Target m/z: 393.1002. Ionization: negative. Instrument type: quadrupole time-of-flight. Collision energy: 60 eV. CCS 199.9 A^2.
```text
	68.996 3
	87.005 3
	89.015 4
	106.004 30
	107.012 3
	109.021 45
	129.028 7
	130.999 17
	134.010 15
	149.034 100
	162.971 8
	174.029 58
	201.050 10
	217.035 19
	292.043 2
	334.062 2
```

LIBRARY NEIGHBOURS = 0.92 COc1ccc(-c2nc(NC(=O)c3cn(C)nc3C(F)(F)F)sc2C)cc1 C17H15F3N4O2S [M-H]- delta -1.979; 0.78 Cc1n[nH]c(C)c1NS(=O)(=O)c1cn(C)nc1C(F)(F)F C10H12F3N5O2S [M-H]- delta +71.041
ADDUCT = [M-H]-
FORMULA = C18H17F3N4OS
FRAGMENTS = 174.029 C6H3F3N3-, 149.034 C5H4F3N2-, 109.021 C5H2FN2-
GROUPS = amide; benzene ring; pyrazole; thiazole; trifluoromethyl
SMILES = n1c(C(F)(F)F)c(C(=O)Nc2nc(-c3ccccc3)c(C(C)C)s2)cn1C
